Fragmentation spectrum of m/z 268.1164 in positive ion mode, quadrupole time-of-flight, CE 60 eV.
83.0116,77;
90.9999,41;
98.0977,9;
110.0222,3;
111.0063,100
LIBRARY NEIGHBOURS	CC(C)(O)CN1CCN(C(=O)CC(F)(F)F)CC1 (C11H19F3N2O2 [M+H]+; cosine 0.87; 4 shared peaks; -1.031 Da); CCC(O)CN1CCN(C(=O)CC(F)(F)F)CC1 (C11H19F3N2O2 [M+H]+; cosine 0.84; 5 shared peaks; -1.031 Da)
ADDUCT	[M+H]+
CANDIDATE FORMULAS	C14H18FNOS (-0.7 ppm), C11H16F3NO3 (+3.4 ppm), C11H19F2NO2S (-5.0 ppm), C9H21N3O2S2 (+6.0 ppm); 14 CHNOPSFCl formulas within 10 ppm
FORMULA	C11H16F3NO3
PRECURSOR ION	C11H17F3NO3+
FRAGMENTS	111.0063 C3H2F3O+; 90.9999 C3HF2O+; 83.0116 C4H3O2+
SMILES	FC(F)(F)CC(=O)N(C1CCC1)C(C)C(=O)OC
